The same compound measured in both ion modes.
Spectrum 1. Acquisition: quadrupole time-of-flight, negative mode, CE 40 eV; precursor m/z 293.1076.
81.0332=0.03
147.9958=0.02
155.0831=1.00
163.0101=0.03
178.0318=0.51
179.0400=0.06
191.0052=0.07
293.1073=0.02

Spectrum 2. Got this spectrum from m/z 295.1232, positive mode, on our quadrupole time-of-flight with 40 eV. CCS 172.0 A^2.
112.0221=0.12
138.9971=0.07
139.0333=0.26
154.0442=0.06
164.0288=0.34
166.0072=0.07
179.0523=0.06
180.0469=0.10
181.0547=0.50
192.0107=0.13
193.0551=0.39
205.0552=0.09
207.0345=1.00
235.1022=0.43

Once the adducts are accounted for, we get 294.1149 from 293.1076 as [M-H]-, 294.1159 from 295.1232 as [M+H]+.
What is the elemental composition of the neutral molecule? C13H18N4O2S
Give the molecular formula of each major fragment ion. from the [M-H]- precursor, 191.0052 C7H3N4OS-; 179.0400 C7H7N4S-
Output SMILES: CCCC(OC)C(=O)Nc1nc(-c2cnn(C)c2)cs1
